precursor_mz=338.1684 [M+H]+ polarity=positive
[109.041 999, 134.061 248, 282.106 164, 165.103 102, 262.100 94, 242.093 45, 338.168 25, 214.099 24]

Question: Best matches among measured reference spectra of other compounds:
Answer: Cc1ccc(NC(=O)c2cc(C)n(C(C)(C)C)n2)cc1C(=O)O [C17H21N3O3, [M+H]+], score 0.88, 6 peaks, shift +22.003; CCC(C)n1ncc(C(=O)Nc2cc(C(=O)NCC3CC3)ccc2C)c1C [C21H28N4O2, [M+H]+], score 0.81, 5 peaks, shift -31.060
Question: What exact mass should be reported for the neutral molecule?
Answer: 337.1602
Question: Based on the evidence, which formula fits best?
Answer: C17H21F2N3O2
Question: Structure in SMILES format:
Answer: Cc1cccc(OC(F)F)c1NC(=O)c1cc(C)n(C(C)(C)C)n1
Question: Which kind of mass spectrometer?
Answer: Bruker timsTOF Pro 2
Question: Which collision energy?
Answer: stepped 20/40/60 eV
Question: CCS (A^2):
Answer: 178.3
